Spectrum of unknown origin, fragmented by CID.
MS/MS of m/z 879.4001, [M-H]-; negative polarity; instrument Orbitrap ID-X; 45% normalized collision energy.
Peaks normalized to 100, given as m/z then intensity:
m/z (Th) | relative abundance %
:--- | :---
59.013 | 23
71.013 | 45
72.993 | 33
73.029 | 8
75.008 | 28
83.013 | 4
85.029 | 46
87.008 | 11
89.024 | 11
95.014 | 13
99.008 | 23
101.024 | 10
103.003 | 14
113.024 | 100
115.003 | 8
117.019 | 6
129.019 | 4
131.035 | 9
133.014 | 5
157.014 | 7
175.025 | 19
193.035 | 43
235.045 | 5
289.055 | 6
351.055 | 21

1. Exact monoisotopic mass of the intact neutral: 880.4093
2. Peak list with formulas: 193.035 C6H9O7-; 113.024 C5H5O3-; 85.029 C4H5O2-; 72.993 C2HO3-; 71.013 C3H3O2-
3. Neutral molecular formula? C44H64O18
4. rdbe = 13
5. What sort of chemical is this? Prenol lipids / Terpene glycosides
6. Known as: 22-Acetoxyglycyrrhizin
7. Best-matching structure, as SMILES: CC(=O)OC1CC(C)(C(=O)O)CC2C3=CC(=O)C4C5(C)CCC(OC6OC(C(=O)O)C(O)C(O)C6OC6OC(C(=O)O)C(O)C(O)C6O)C(C)(C)C5CCC4(C)C3(C)CCC12C
